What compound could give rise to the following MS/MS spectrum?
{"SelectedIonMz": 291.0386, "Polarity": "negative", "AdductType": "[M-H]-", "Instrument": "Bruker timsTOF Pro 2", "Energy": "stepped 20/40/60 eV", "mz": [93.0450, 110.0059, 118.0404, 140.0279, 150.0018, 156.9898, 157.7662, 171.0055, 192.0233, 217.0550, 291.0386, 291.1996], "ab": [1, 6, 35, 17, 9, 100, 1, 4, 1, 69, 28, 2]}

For [M-H]- the neutral molecule weighs 291.0386 + 1.0073 = 292.0459.
Got 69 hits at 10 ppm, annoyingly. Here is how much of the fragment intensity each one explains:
C9H13FN4O2S2 -1.8 ppm, 100%
C12H12N4OS2 +2.1 ppm, 100%
C10H17N2O2PS2 -3.5 ppm, 100%
Rather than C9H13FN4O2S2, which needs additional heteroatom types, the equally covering C12H12N4OS2 is selected (+2.1 ppm, RDBE 9).
Annotated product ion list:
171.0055 C6H7N2S2-, loss of C6H4N2O
156.9898 C5H5N2S2-, loss of C7H6N2O
150.0018 C7H4NOS-, loss of C5H7N3S
110.0059 C5H4NS-, loss of C7H7N3OS
Bond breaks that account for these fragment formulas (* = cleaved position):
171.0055 *CSc1nnc(C2CC2)s1
156.9898 *Sc1nnc(C2CC2)s1
Correct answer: O=C(CSc1nnc(C2CC2)s1)Nc1ccncc1 with formula C12H12N4OS2
